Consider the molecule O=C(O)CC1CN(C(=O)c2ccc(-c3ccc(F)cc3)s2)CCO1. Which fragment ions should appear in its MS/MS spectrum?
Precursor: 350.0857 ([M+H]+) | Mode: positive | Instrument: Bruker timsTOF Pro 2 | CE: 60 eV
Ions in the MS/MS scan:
strong (>30%): 133.0456
medium (5-30%): 177.0181 205.0127
CCS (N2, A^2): 179.4
